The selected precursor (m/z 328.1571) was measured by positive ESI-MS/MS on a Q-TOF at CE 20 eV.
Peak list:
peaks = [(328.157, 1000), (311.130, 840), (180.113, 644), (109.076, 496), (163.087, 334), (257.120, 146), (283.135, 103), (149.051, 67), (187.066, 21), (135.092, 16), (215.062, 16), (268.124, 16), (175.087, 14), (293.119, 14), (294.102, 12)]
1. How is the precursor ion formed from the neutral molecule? [M+H]+
2. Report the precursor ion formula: C17H19FN5O+
3. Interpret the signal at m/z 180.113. C9H14N3O+
4. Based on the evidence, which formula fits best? C17H18FN5O
5. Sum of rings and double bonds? 11
6. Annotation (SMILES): Cc1c(C2CN(c3ccc(F)cc3C#N)CC2C(N)=O)cnn1C
